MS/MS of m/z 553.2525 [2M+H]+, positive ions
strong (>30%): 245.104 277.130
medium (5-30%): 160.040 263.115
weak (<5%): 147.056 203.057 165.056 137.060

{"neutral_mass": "276.1222", "formula": "C13H16N4O3", "smiles": "CCCn1nnnc1COc1cccc(C(=O)OC)c1", "instrument": "Bruker timsTOF Pro 2", "collision_energy": "stepped 20/40/60 eV", "ccs": "219.3"}
